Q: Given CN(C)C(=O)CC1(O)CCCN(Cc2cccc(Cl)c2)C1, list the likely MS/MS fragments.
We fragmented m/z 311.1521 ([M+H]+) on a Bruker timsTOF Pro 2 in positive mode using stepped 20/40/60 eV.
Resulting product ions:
- 89.0396 | 52
- 96.0818 | 26
- 99.0006 | 39
- 125.0159 | 999
- 152.1077 | 30
- 154.0425 | 21
- 220.0897 | 574
- 248.0845 | 52
- 266.0952 | 27
- 293.1421 | 555
- 311.1528 | 583
Collision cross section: 173.2
